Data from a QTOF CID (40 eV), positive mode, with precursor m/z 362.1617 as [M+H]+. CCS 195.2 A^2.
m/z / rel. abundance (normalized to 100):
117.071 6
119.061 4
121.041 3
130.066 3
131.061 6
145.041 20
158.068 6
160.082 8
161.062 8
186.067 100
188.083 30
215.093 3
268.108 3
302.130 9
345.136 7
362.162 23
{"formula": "C20H19N5O2", "smiles": "Cc1c(C(=O)N2CCc3c(cccc3C(N)=O)C2)cnn1-c1ccncc1"}
